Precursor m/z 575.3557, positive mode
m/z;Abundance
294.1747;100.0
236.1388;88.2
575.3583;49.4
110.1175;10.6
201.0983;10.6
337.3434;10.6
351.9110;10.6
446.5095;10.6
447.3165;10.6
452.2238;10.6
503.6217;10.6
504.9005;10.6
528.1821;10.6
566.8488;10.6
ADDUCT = [2M+H]+
FORMULA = C15H21N5O
INSTRUMENT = Bruker timsTOF Pro 2
COLLISION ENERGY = 40 eV
CCS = 226.7
